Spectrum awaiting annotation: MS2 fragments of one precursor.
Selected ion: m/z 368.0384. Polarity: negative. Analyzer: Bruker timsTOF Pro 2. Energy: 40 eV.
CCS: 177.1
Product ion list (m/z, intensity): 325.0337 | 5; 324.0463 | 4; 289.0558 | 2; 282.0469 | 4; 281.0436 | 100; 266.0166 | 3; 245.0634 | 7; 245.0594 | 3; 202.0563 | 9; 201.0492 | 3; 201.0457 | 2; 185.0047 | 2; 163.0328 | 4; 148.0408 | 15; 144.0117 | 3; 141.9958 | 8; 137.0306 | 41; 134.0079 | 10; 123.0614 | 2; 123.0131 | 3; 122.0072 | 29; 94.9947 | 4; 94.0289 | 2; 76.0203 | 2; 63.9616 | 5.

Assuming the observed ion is [M-H]-, M is 368.0384 + 1.0073 = 369.0457 Da.
Neutral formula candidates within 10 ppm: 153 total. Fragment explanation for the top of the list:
C12H9F2N7O3S +0.3 ppm, 100%
C14H15N3O5S2 +1.0 ppm, 99%
C13H13FN5O3PS -1.1 ppm, 100%
C13H17ClFNO6S +2.1 ppm, 100%
C8H13F5N5O2PS +2.4 ppm, 100%
Parsimony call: C14H15N3O5S2 (+1.0 ppm, RDBE 9) beats C12H9F2N7O3S, which covers the fragments equally but needs more heteroatom kinds.
Sub-formulas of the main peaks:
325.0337 C13H13N2O4S2-, loss of isocyanic acid (CHNO)
281.0436 C12H13N2O2S2-, loss of C2HNO3
141.9958 C5H4NO2S-, loss of C9H10N2O3S
137.0306 C7H7NS-, loss of C7H7N2O5S
134.0079 C7H4NS-, loss of C7H10N2O5S
122.0072 C6H4NS-, loss of C8H10N2O5S
63.9616 O2S-, loss of C14H14N3O3S
Product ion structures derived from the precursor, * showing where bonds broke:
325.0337 *c1cc(S(=O)(=O)Nc2ccc(C(=O)O)cc2SC)cn1C
281.0436 *c1ccc(NS(=O)(=O)c2cc(*)n(C)c2)c(SC)c1
141.9958 *c1cc(S(*)(=O)=O)cn1C
137.0306 *Nc1ccc(*)cc1SC
Formula C14H15N3O5S2 - structure CSc1cc(C(=O)O)ccc1NS(=O)(=O)c1cc(C(N)=O)n(C)c1.
